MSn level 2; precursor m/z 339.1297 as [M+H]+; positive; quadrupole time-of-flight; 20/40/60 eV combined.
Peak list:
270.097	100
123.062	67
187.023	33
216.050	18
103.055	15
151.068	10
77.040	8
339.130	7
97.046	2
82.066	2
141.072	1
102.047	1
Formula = C15H19FN4O2S
Fragments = 270.097 C13H17FNO2S+; 216.050 C9H11FNO2S+; 187.023 C8H8FO2S+; 123.062 C8H8F+
Rdbe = 8
Smiles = Cc1cc(S(=O)(=O)N2CCCC(n3ccnn3)C2)cc(C)c1F
